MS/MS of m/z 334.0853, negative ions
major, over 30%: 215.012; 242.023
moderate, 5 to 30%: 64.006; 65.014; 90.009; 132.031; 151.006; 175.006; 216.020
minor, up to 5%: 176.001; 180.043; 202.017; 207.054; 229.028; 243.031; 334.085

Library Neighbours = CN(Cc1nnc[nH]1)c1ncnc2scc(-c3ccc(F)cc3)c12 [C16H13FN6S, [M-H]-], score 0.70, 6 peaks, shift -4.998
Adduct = [M-H]-
Candidate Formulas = C9H20Cl2FN5O3 (-0.4 ppm), C11H21F3NO3PS (-1.8 ppm), C18H14ClN5 (-3.6 ppm); 36 CHNOPSFCl formulas within 5 ppm
Formula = C18H14ClN5
Smiles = Clc1ccc(-n2ncc3c(NCc4ccccc4)ncnc32)cc1
Instrument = Orbitrap ID-X
Collision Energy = NCE 60%
